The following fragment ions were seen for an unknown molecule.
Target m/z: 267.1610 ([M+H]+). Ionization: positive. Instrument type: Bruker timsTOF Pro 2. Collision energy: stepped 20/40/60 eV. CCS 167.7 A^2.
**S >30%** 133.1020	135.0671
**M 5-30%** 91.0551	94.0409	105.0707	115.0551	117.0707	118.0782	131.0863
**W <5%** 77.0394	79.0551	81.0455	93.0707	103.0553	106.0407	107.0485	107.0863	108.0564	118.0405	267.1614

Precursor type [M+H]+; M(neutral) = 267.1610 - 1.0073 = 266.1537 Da.
With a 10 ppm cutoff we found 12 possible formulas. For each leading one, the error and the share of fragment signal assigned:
C13H19FN4O -2.1 ppm, 100%
C16H18N4 +2.2 ppm, 100%
C15H23ClN2 -4.7 ppm, 69%
C15H22O4 +7.2 ppm, 68%
C11H24FN2O2P -8.3 ppm, 7%
Tie-break: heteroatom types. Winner C16H18N4 (+2.2 ppm, RDBE 10); runner-up C13H19FN4O needs more element kinds.
Main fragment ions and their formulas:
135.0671 C6H7N4+, loss of C10H12
133.1020 C10H13+, loss of C6H6N4
131.0863 C10H11+, loss of C6H8N4
118.0782 C9H10+, loss of C7H9N4
117.0707 C9H9+, loss of C7H10N4
115.0551 C9H7+, loss of C7H12N4
105.0707 C8H9+, loss of C8H10N4
91.0551 C7H7+, loss of C9H12N4; benzyl/tropylium
77.0394 C6H5+, loss of C10H14N4; phenyl
Candidate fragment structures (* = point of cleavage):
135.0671 *N(C)c1cnc(C#N)cn1
133.1020 *C(C)c1ccc(C)cc1C
131.0863 *C(C)c1ccc(C)cc1C
105.0707 *c1ccc(C)cc1C
Annotation: Cc1ccc(C(C)N(C)c2cnc(C#N)cn2)c(C)c1, C16H18N4
